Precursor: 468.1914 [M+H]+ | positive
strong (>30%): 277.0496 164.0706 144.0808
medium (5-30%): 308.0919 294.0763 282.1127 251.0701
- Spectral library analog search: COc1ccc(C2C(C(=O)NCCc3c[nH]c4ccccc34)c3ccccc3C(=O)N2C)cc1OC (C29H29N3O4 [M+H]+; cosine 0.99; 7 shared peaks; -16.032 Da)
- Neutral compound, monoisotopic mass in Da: 467.1845
- Predicted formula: C28H25N3O4
- For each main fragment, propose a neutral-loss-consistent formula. 308.0919 C18H14NO4+, 277.0496 C17H9O4+, 251.0701 C16H11O3+, 164.0706 C9H10NO2+, 144.0808 C10H10N+
- Structure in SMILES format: CN1C(=O)c2ccccc2C(C(=O)NCCc2c[nH]c3ccccc23)C1c1ccc2c(c1)OCO2
- Instrument: Orbitrap ID-X
- Collision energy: NCE 30%
